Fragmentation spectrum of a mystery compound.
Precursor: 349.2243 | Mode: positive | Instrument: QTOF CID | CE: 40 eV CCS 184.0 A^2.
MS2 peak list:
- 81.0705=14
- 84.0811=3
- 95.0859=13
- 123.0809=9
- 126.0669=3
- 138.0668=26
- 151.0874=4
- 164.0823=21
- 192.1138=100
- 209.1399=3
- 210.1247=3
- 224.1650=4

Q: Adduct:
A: [M+H]+
Q: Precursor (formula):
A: C18H29N4O3+
Q: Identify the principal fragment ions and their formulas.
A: 224.1650 C13H22NO2+; 192.1138 C10H14N3O+; 164.0823 C8H10N3O+; 151.0874 C8H11N2O+; 138.0668 C6H8N3O+; 123.0809 C8H11O+; 95.0859 C7H11+; 81.0705 C6H9+
Q: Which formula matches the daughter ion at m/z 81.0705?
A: C6H9+
Q: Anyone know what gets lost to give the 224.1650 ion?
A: C5H7N3O
Q: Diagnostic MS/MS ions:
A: 84.0811 = tetrahydropyridinium (piperidine type)
Q: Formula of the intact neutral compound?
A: C18H28N4O3
Q: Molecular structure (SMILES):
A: C(CC1CCC(C)O1)C(=O)NC1CCCN(c2nccn(C)c2=O)C1
